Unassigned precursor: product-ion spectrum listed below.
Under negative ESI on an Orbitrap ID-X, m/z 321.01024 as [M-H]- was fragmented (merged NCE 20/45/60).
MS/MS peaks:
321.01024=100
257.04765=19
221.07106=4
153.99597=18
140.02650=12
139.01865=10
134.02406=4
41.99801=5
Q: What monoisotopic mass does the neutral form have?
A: 322.0179
Q: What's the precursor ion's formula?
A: C14H10ClN2O3S-
Q: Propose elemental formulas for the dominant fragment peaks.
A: 257.04765 C14H10ClN2O-; 153.99597 C6H4NO2S-; 140.02650 C7H7ClN-
Q: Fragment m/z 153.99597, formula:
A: C6H4NO2S-
Q: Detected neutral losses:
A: O2S (sulfur dioxide) to 257.04765
Q: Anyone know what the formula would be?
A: C14H11ClN2O3S
Q: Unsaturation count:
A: 10
Q: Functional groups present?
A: sulfonamide, urea, benzene ring, aryl chloride
Q: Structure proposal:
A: c1(Cl)cc(N2C(=O)Nc3ccccc3S2(=O)=O)ccc1C
Q: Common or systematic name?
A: 2-(3-chloro-4-methylphenyl)-3,4-dihydro-2H-1lambda6,2,4-benzothiadiazine-1,1,3-trione
